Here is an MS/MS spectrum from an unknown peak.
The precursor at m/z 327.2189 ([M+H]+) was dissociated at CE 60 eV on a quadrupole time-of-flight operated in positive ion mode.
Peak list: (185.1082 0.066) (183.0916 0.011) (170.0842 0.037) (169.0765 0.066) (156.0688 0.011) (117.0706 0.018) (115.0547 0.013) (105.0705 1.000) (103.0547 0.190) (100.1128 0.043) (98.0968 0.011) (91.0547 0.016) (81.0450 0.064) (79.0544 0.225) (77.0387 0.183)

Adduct [M+H]+ -> M = 327.2189 - 1.0073 = 326.2116 Da
Formula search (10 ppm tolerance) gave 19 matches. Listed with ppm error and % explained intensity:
C16H27FN4O2 -0.6 ppm, 90%
C19H26N4O +2.9 ppm, 100%
C12H23FN10 +7.7 ppm, 93%
The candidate C19H26N4O wins on explained fragment intensity; error +2.9 ppm, RDBE 9.
Observed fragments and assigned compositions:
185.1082 C12H13N2+, loss of C7H14N2O
169.0765 C11H9N2+, loss of C8H18N2O
105.0705 C8H9+, loss of C11H18N4O
103.0547 C8H7+, loss of C11H20N4O
81.0450 C4H5N2+, loss of C15H22N2O
79.0544 C6H7+, loss of C13H20N4O
77.0387 C6H5+, loss of C13H22N4O; phenyl
Which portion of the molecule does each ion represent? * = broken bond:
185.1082 *Cc1nccn1CCc1ccccc1
169.0765 *c1nccn1CCc1ccccc1
105.0705 *CCc1ccccc1
103.0547 *CCc1ccccc1
Structure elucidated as O=C(NCc1nccn1CCc1ccccc1)N1CCCCCC1; its formula is C19H26N4O.
